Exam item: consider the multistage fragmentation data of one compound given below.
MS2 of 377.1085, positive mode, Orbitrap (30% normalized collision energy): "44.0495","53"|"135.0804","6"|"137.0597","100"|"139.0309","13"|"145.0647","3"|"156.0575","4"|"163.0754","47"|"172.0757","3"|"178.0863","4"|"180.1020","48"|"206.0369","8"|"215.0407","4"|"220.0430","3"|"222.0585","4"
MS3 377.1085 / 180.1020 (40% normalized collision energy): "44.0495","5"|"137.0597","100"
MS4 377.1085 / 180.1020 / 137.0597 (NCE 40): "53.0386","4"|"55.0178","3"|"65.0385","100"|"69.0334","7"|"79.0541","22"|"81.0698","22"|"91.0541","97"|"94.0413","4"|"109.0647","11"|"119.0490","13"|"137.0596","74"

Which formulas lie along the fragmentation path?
C19H22ClN2O2S+, minus C9H8ClNS gives C10H14NO2+, minus C2H5N gives C8H9O2+
Q: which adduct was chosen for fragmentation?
[M+H]+
Identify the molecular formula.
C19H21ClN2O2S
Please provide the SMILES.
Oc1cc2c(cc1O)CN(C(=S)NCCc1ccc(Cl)cc1)CCC2
Proposed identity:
TO0A0464
